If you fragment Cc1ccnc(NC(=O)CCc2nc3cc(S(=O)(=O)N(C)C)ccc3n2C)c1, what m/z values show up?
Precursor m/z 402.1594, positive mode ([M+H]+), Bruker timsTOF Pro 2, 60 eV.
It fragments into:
strong (>30%): 186.0790
medium (5-30%): 145.0765 [C9H9N2+] 161.0712 [C9H9N2O+] 158.0844 [C10H10N2+] 144.0687 [C9H8N2+] 294.0917 [C13H16N3O3S+] 109.0767 [C6H9N2+]
weak (<5%): 209.0384 157.0768 [C10H9N2+] 92.0501 [C6H6N+]
